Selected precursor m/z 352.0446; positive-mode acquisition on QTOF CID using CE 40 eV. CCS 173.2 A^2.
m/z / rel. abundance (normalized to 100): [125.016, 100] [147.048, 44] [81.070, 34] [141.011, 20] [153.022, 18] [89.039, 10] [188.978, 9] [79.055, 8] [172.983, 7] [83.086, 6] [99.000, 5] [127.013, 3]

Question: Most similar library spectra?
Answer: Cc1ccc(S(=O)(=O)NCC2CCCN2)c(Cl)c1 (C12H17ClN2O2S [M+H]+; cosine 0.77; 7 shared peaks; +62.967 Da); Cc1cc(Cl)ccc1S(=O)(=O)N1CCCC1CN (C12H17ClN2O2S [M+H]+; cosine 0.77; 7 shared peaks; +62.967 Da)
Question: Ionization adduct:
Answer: [M+H]+
Question: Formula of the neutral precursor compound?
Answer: C13H18ClNO4S2
Question: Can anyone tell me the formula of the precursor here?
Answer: C13H19ClNO4S2+
Question: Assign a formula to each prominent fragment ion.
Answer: 188.978 C7H6ClO2S+, 172.983 C7H6ClOS+, 147.048 C6H11O2S+, 125.016 C7H6Cl+, 89.039 C7H5+, 83.086 C6H11+, 81.070 C6H9+, 79.055 C6H7+
Question: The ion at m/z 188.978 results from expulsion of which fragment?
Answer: C6H13NO2S
Question: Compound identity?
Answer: 2-chloro-N-[(1,1-dioxo-1lambda6-thian-3-yl)methyl]-4-methylbenzene-1-sulfonamide
Question: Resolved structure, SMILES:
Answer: Cc1ccc(S(=O)(=O)NCC2CCCS(=O)(=O)C2)c(Cl)c1
